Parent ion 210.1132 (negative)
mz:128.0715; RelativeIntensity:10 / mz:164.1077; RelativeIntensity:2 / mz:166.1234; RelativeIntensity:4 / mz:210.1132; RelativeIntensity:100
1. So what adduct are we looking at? [M-H]-
2. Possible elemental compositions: C9H19F2NS (-0.7 ppm), C11H17NO3 (-1.7 ppm), C6H18ClN5O (+2.3 ppm), C5H18N5O2P (+3.1 ppm)
3. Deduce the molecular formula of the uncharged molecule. C11H17NO3
4. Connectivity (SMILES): CC1CC1C(=O)N1CCCCC1C(=O)O
5. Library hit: 1-(2-methylcyclopropanecarbonyl)piperidine-2-carboxylic acid
6. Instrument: Orbitrap ID-X, MSn scans merged into one pseudo-MS2
7. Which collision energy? merged NCE 20/30/40/60
